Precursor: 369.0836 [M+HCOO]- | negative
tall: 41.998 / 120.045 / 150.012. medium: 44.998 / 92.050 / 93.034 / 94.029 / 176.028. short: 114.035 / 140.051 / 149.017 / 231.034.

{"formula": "C14H14F2N4OS", "fragments": "94.029 C5H4NO-; 93.034 C6H5O-; 92.050 C6H6N-; 41.998 CNO-", "diagnostic_ions": "41.998 = cyanate", "smiles": "O=C(NC1CN(c2ncnc3ccsc23)C1)C1CC(F)(F)C1", "instrument": "Orbitrap ID-X", "collision_energy": "NCE 60"}
